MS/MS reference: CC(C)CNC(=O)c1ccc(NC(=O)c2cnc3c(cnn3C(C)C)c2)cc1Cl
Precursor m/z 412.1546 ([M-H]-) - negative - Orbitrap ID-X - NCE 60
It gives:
mz,intensity
41.9981,35
76.0186,4
83.0609,4
92.0248,4
107.0611,9
116.0137,19
118.0406,23
126.0110,22
151.9901,33
159.0194,12
160.0874,100
235.0620,4
277.1088,5
312.0787,5
313.0848,3
368.0905,4
